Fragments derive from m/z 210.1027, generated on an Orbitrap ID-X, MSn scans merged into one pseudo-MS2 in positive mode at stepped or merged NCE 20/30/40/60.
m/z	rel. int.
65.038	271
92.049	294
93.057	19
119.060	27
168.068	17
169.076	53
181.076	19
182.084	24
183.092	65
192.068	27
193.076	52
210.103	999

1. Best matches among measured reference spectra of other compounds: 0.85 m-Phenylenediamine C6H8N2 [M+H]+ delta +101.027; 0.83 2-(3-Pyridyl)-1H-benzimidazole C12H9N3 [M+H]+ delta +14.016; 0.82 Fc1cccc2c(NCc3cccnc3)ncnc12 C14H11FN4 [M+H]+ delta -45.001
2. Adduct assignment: [M+H]+
3. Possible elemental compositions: C13H11N3 (+0.6 ppm), C5H15N5O2S (+3.7 ppm), C10H12FN3O (-4.9 ppm)
4. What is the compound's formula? C13H11N3
5. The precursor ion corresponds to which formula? C13H12N3+
6. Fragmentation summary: 193.076 C13H9N2+; 92.049 C6H6N+
7. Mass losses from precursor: H3N (ammonia) to 193.076
8. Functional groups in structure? aniline nitrogen; benzene ring; imidazole
9. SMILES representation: Nc1ccccc1-c1nc2ccccc2[nH]1
